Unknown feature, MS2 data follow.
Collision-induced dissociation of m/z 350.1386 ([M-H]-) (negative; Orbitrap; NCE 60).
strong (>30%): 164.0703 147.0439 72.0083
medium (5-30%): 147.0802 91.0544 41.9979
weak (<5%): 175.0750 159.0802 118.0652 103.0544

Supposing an [M-H]- ion, M works out to 350.1386 + 1.0073 = 351.1459 Da.
formula_candidates=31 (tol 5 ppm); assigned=C21H21NO4; error=-3.4 ppm; rdbe=12
Can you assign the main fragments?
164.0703 C9H10NO2-, loss of C12H10O2
147.0802 C10H11O-, loss of C11H9NO3
147.0439 C9H7O2-, loss of C12H13NO2
91.0544 C7H7-, loss of C14H13NO4
72.0083 C2H2NO2-, loss of C19H18O2
41.9979 CNO-, loss of C20H20O3; cyanate
These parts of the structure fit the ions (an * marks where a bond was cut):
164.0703 *NC(Cc1ccccc1)C(=O)O
147.0802 *c1coc2cc(C)c(C)cc12
147.0439 *C(Cc1ccccc1)C(=O)O
91.0544 *Cc1ccccc1
Pretty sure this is Cc1cc2occ(CC(=O)NC(Cc3ccccc3)C(=O)O)c2cc1C - formula checks out as C21H21NO4.
